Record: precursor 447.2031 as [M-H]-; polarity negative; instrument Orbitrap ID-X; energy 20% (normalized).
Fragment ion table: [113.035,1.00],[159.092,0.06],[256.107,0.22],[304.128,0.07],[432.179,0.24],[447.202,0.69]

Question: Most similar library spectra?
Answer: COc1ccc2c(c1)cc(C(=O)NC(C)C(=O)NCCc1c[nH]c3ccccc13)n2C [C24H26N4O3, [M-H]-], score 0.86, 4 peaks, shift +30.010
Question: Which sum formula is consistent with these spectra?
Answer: C25H28N4O4
Question: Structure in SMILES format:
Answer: COc1ccc(OC)c2c1cc(C(=O)NC(C)C(=O)NCCc1c[nH]c3ccccc13)n2C
